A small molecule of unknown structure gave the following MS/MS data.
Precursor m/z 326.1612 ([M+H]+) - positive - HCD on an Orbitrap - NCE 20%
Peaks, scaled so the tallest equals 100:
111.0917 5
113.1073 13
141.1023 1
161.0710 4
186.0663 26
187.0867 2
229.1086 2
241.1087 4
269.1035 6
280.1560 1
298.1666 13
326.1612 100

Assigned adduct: [M+H]+. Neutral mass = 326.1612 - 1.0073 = 325.1539 Da.
16 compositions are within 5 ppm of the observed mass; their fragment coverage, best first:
C17H19N5O2 +0.1 ppm, 100%
C9H21ClFN9O -0.7 ppm, 94%
C12H20ClN9 +2.8 ppm, 68%
C9H20F5N5O2 +0.6 ppm, 46%
C13H24FNO7 +0.7 ppm, 34%
Unlike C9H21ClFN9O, C17H19N5O2 can explain m/z 280.1560, namely as C16H18N5+.
Result: C17H19N5O2 explains the most MS/MS signal at +0.1 ppm, RDBE 11.
Major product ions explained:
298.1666 C16H20N5O+, loss of carbon monoxide (CO)
269.1035 C14H13N4O2+, loss of C3H7N
241.1087 C13H13N4O+, loss of C4H7NO
186.0663 C10H8N3O+, loss of C7H12N2O
113.1073 C6H13N2+, loss of C11H7N3O2
111.0917 C6H11N2+, loss of C11H9N3O2
Result: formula C17H19N5O2, SMILES Cc1ccc(-n2cnnc2)c(C(=O)N2CCN(C3CC3)C(=O)C2)c1
